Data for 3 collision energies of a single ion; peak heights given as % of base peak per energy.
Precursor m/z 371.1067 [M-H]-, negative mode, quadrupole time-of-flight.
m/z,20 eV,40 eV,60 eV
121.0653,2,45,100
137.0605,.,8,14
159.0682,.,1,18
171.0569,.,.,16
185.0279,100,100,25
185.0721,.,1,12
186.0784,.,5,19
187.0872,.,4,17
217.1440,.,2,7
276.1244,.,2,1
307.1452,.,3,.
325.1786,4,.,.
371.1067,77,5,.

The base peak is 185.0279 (C8H9O3S-) when the collision energy is low and 121.0653 (C8H9O-) when it is high.
Q: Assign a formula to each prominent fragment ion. 187.0872 C11H11N2O-; 185.0721 C11H9N2O-; 185.0279 C8H9O3S-; 171.0569 C10H7N2O-; 121.0653 C8H9O-
Molecular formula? C19H20N2O4S
Deduced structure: CCc1cc(=O)c2cc(NS(=O)(=O)c3cccc(COC)c3)ccc2[nH]1
